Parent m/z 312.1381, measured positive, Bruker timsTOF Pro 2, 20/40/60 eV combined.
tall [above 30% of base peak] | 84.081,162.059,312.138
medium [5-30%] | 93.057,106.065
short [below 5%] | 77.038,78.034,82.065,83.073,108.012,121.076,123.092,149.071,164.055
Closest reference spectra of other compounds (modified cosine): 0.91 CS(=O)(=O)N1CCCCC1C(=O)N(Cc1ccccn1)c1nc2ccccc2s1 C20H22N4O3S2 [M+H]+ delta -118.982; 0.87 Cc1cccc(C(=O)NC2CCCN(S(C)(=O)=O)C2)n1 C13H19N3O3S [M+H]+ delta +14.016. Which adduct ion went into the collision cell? [M+H]+. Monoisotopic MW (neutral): 311.1304. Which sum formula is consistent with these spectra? C14H21N3O3S. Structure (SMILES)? CS(=O)(=O)N1CCCCC1C(=O)NCCc1cccnc1.
